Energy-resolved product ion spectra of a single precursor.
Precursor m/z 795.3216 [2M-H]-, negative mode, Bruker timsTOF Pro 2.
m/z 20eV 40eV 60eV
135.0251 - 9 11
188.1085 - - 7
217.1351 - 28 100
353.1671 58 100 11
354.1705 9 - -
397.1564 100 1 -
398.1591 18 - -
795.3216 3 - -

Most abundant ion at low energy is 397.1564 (C22H22FN2O4-); at high energy it is 217.1351 (C13H17N2O-).
Deduce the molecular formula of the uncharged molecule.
C22H23FN2O4
Which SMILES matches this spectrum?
O=C(NC(C(=O)O)c1ccccc1)C1CCCN(C(=O)Cc2ccc(F)cc2)C1
